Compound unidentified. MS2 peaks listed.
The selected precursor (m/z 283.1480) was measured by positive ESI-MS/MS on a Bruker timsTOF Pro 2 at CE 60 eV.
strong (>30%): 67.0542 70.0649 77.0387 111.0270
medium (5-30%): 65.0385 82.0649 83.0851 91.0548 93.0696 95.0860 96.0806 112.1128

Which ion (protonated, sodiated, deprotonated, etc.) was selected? [M+H]+
Neutral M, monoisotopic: 282.1402
Best-matching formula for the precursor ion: C14H23N2O2S+
Give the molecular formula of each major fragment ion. 112.1128 C7H14N+, 111.0270 C6H7S+, 95.0860 C7H11+, 93.0696 C7H9+, 83.0851 C6H11+, 77.0387 C6H5+, 70.0649 C4H8N+, 67.0542 C5H7+
The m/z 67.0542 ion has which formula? C5H7+
How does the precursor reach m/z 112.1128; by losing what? C7H9NO2S
What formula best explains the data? C14H22N2O2S
RDBE: 5
Functional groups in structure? alcohol; urea; thiophene
Structural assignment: s1ccc(CCNC(=O)N2CCCC(CO)CC2)c1
